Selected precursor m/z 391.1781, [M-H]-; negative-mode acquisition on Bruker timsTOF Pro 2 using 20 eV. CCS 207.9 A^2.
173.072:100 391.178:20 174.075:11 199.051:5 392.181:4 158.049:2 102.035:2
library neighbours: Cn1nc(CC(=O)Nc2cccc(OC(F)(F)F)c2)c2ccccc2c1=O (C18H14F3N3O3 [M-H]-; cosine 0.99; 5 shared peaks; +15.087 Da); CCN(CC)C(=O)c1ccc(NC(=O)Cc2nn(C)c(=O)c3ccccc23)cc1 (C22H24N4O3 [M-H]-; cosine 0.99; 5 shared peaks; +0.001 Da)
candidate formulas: C22H24N4O3 (+1.4 ppm), C17H25ClN8O (+3.5 ppm), C17H24F4N4O2 (+4.7 ppm), C18H20N10O (+8.2 ppm), C19H34Cl2N2S (+8.7 ppm); 92 CHNOPSFCl formulas within 10 ppm
formula: C22H24N4O3
fragments: 199.051 C11H7N2O2-; 173.072 C10H9N2O-
smiles: c1cc(CN2CCOCC2)ccc1NC(=O)Cc1nn(C)c(=O)c2ccccc12
name: 2-(3-methyl-4-oxo-3,4-dihydrophthalazin-1-yl)-N-{4-[(morpholin-4-yl)methyl]phenyl}acetamide
